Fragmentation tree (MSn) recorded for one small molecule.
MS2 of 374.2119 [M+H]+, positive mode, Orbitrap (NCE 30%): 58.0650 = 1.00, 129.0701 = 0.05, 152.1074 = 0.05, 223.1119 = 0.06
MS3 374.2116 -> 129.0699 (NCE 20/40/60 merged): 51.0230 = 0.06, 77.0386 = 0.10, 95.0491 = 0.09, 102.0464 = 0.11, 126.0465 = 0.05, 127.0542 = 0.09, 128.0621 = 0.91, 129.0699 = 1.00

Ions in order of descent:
C25H28NO2+ -(C15H19NO2)-> C10H9+
formula	C25H27NO2
class	Stilbenes
np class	Shikimates and Phenylpropanoids / Flavonoids / Chalcones
smiles	CCC(=C(c1ccc(O)cc1)c1ccc(OCCNC)cc1)c1ccccc1
name	Endoxifen
